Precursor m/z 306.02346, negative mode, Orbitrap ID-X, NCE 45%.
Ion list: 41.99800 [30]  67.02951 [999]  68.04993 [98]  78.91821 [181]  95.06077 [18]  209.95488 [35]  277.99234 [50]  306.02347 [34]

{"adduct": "[M-H]-", "formula": "C13H14BrN3O", "precursor_ion": "C13H13BrN3O-", "name": "N-(4-bromo-3-methylphenyl)-1-ethyl-1H-pyrazole-5-carboxamide", "smiles": "c1(C)cc(NC(=O)c2ccnn2CC)ccc1Br"}
